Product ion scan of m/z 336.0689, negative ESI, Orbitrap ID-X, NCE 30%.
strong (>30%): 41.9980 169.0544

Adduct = [M-H]-
Neutral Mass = 337.0764
Precursor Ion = C14H15ClN5OS-
Fragments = 169.0544 C8H10ClN2-, 41.9980 CNO-
Diagnostic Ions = 41.9980 = cyanate
Formula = C14H16ClN5OS
Rdbe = 9
Groups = urea; benzene ring; aryl chloride
Smiles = Cc1nnc(N2CC(NC(=O)NCc3ccc(Cl)cc3)C2)s1
